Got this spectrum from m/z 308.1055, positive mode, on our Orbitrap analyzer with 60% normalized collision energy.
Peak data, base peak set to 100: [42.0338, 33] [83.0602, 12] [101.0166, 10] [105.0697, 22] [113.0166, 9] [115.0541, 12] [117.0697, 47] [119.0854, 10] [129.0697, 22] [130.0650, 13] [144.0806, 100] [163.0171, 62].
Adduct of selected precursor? [M+H]+. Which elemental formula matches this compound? C14H17N3O3S. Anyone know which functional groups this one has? sulfonamide; benzene ring; imidazole. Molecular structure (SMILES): Cn1cnc(S(=O)(=O)NCC2Cc3ccccc3CO2)c1.
